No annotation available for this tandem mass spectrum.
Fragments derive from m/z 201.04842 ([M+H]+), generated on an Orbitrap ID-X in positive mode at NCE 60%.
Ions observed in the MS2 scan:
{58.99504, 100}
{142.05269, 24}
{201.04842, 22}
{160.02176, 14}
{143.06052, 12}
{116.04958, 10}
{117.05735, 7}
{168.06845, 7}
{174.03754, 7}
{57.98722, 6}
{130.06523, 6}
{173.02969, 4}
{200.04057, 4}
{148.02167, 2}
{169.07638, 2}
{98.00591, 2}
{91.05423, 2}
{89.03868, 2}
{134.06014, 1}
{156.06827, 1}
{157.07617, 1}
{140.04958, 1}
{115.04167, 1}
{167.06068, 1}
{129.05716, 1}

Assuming [M+H]+, subtracting the adduct gives 201.04842 - 1.0073 = 200.0411 Da for the neutral.
The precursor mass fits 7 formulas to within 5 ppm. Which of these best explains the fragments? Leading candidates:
C5H7F3N2O3 +1.3 ppm, 14%
C11H8N2S +1.6 ppm, 100%
C8H9FN2OS -4.1 ppm, 61%
On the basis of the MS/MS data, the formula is C11H8N2S (+1.6 ppm; 9 rings and double bonds).
Peak-by-peak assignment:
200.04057 C11H8N2S+, loss of H
117.05735 C8H7N+, loss of C3H2NS
116.04958 C8H6N+, loss of C3H3NS
Explained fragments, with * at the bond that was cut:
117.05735 *c1c[nH]c2ccccc12
116.04958 *c1c[nH]c2ccccc12
On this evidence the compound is Camalexin (C11H8N2S), SMILES c1(-c2nccs2)c[nH]c2ccccc12.
Natural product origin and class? Alkaloids / Tryptophan alkaloids / Simple indole alkaloids
From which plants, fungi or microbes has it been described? Camelina sativa, Arabidopsis thaliana
